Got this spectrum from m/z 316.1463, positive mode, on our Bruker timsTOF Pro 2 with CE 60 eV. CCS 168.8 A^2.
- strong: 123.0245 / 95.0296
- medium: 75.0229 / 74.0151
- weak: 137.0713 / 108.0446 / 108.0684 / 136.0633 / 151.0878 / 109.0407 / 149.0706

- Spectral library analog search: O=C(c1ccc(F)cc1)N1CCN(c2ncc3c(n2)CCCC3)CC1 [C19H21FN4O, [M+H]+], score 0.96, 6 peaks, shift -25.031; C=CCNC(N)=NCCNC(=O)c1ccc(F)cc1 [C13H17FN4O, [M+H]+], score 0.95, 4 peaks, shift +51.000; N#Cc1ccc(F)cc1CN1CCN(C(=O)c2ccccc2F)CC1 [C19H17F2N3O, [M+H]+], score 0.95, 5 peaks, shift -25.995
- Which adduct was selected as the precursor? [M+H]+
- Monoisotopic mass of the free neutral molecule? 315.1383
- Determine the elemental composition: C17H18FN3O2
- Annotate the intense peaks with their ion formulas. 123.0245 C7H4FO+; 95.0296 C6H4F+; 75.0229 C6H3+
- Contained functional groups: amide, methoxy, benzene ring, pyridine, piperazine, aryl fluoride
- Structure, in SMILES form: COc1ccc(N2CCN(C(=O)c3ccccc3F)CC2)nc1
